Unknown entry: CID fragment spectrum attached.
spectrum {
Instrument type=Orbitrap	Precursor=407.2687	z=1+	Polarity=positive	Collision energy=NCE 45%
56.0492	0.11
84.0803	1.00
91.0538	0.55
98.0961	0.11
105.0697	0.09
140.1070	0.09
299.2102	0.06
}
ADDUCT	[M+H]+
FORMULA	C26H34N2O2
SMILES	Cc1cccc(CC(=O)N2CCC(N3CCCC3COCc3ccccc3)CC2)c1
